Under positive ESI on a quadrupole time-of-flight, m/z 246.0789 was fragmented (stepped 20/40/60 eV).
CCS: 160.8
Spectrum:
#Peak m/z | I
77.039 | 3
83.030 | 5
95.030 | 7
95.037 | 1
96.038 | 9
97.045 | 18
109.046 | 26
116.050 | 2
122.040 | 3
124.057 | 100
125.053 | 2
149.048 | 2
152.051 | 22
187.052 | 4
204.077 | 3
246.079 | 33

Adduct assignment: [M+H]+
Deduce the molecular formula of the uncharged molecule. C11H8FN5O
Report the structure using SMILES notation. N#Cc1nncn1CC(=O)Nc1ccc(F)cc1
